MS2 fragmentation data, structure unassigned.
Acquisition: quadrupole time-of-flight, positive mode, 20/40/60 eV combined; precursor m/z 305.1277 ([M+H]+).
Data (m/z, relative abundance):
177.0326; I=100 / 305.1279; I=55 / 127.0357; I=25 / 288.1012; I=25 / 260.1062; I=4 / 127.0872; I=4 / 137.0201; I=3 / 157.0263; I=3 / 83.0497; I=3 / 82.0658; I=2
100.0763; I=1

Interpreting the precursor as [M+H]+ gives M = 305.1277 - 1.0073, i.e. 304.1204 Da.
Against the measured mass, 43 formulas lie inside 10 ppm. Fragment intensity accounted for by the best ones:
C9H22F2N4OS2 +0.4 ppm, 77%
C9H22FN2O6P +1.6 ppm, 78%
C14H16F4N2O +1.8 ppm, 99%
C12H13FN8O +2.6 ppm, 82%
C15H12N8 +6.3 ppm, 60%
On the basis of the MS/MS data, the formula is C14H16F4N2O (+1.8 ppm; 6 rings and double bonds).
Consistent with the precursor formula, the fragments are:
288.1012 C14H14F4NO+, loss of ammonia (H3N)
260.1062 C13H14F4N+, loss of formamide (or NH3 + CO) (CH3NO)
177.0326 C8H5F4+, loss of C6H12N2O
127.0872 C6H11N2O+, loss of C8H6F4
127.0357 C7H5F2+, loss of C7H12F2N2O
Everything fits (3S,4S)-1-{[4-fluoro-3-(trifluoromethyl)phenyl]methyl}-4-methylpyrrolidine-3-carboxamide, C14H16F4N2O, SMILES CC1CN(Cc2ccc(F)c(C(F)(F)F)c2)CC1C(N)=O.
